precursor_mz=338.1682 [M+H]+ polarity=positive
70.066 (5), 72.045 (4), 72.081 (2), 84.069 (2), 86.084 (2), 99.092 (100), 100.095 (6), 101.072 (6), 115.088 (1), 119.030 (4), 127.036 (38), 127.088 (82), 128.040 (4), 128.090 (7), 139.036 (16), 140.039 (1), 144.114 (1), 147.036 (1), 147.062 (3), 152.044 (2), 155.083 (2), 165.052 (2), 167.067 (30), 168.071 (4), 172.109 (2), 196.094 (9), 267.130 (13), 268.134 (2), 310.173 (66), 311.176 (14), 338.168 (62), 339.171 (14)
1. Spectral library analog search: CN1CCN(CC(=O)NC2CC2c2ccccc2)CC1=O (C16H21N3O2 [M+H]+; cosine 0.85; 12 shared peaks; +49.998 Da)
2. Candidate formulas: C10H21F2N9S (+0.2 ppm), C17H21F2N3O2 (+2.2 ppm), C12H22ClF2N7 (+4.7 ppm), C10H18F3N9O (+6.8 ppm), C23H19N3 (+9.0 ppm); 36 CHNOPSFCl formulas within 10 ppm
3. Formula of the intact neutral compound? C17H21F2N3O2
4. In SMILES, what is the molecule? CN1CCN(CC(=O)NCC2(c3ccc(F)cc3F)CC2)CC1=O
5. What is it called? N-{[1-(2,4-difluorophenyl)cyclopropyl]methyl}-2-(4-methyl-3-oxopiperazin-1-yl)acetamide
6. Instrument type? Bruker timsTOF Pro 2
7. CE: stepped 20/40/60 eV
8. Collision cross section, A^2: 180.4
